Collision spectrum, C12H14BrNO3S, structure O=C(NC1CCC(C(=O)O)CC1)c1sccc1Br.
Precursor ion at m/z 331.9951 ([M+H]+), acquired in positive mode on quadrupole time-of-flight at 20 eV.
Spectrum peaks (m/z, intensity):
strong (>30%): 205.928 331.997
medium (5-30%): 109.066 285.989 188.903 81.072 127.077
Ion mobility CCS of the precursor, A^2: 165.9
